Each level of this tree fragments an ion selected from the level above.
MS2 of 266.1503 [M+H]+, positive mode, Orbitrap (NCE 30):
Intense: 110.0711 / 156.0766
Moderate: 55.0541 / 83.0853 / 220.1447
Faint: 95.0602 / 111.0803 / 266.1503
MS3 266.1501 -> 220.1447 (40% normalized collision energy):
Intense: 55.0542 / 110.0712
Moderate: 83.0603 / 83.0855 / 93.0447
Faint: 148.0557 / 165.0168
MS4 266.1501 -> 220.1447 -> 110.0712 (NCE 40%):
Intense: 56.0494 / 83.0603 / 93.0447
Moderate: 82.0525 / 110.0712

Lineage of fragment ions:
C13H20N3O3+ -(CH2O2)-> C12H18N3O+ -(C7H10O)-> C5H8N3+
Neutral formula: C13H19N3O3
Canonical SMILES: CC1(C)CC(C(=O)NC(Cc2cnc[nH]2)C(=O)O)C1
